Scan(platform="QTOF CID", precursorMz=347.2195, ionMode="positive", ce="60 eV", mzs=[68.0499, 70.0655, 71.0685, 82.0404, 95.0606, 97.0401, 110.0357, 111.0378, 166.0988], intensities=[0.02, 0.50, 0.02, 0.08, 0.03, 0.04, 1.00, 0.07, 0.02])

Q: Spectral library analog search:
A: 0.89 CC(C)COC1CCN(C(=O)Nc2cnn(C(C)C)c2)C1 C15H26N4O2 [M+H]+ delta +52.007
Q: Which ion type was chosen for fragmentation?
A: [M+H]+
Q: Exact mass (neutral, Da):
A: 346.2117
Q: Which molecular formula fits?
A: C17H26N6O2
Q: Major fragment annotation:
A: 110.0357 C4H4N3O+, 97.0401 C4H5N2O+, 82.0404 C3H4N3+, 70.0655 C4H8N+
Q: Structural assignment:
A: CC(C)Cn1cc(NC(=O)N2CCCC2c2noc(C(C)C)n2)cn1
